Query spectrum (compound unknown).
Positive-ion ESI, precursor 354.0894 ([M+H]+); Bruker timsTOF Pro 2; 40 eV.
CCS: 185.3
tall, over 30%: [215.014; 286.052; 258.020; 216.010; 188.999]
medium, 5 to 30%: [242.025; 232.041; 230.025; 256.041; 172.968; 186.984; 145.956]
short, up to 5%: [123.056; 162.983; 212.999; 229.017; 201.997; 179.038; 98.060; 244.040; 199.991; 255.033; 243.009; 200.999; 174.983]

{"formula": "C15H17Cl2N5O", "smiles": "O=C(CCn1ccnc1)N1CCN(c2ncc(Cl)cc2Cl)CC1"}
